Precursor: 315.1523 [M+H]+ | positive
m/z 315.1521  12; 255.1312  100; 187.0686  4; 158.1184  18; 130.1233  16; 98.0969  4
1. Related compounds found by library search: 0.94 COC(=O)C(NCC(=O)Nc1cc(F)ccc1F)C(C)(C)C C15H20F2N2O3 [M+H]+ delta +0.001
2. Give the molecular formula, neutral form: C15H20F2N2O3
3. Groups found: ester; amide; methoxy; secondary amine; benzene ring; aryl fluoride
4. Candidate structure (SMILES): COC(=O)C(NCC(=O)Nc1ccc(F)cc1F)C(C)(C)C
5. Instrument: Bruker timsTOF Pro 2
6. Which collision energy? 20 eV
7. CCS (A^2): 173.6
